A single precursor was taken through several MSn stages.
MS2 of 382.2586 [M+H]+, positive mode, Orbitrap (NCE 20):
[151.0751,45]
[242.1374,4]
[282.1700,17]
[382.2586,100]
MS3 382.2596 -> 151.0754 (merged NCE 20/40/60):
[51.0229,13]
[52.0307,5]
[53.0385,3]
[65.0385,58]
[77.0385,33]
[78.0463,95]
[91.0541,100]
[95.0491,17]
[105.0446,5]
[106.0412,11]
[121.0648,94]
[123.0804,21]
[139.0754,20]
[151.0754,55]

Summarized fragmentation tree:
C21H36NO5+ -(C12H25NO3)-> C9H11O2+
Formula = C21H35NO5
Smiles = COc1ccc(OC)c(COCC(O)CN2C(C)(C)CC(O)CC2(C)C)c1
